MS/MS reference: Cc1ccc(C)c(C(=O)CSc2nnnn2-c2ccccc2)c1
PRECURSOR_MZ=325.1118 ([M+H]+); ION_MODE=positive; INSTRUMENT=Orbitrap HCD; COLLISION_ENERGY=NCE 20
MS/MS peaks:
[105.0698, 57] [107.0854, 24] [117.0446, 163] [119.0603, 119] [119.0854, 88] [133.0647, 381] [147.0803, 314] [150.0246, 37] [151.0574, 1000] [163.0324, 144] [179.0525, 356] [191.0273, 22] [206.0633, 27] [208.1120, 194] [282.0948, 68] [325.1114, 194]
